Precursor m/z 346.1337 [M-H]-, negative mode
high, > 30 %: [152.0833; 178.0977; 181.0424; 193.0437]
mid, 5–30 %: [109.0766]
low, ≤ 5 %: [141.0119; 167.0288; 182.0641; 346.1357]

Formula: C18H22ClN3O2
Rdbe: 9
Groups: amide; phenol; benzene ring; pyrrolidine; pyrazole; aryl chloride
Smiles: CCc1nn(C)cc1C(=O)N1CCC(c2cc(C)c(Cl)cc2O)C1
Name: 5-chloro-2-[1-(3-ethyl-1-methyl-1H-pyrazole-4-carbonyl)pyrrolidin-3-yl]-4-methylphenol
Instrument: Bruker timsTOF Pro 2
Collision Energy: 40 eV
Ccs: 188.0
